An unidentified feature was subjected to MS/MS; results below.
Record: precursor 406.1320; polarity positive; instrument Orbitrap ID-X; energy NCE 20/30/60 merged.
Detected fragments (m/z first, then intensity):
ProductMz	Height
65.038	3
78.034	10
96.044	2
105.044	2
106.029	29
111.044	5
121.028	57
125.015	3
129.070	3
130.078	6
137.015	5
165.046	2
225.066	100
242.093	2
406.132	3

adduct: [M+H]+
formula: C23H20ClN3O2
groups: amide, benzene ring, pyridine, aryl chloride
smiles: O=C(NCC1(c2ccc(Cl)cc2)CC1)c1ccc(NC(=O)c2ccncc2)cc1
